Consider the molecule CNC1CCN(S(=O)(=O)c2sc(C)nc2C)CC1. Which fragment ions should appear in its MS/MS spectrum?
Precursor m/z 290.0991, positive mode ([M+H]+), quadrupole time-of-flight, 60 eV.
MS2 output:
S, over 30%: [70.9959]
M, 5 to 30%: [80.0505 82.0658 112.0224 113.0299 175.9843]
W, up to 5%: [68.0500 84.0812 114.0381 116.0165]
Collision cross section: 162.3
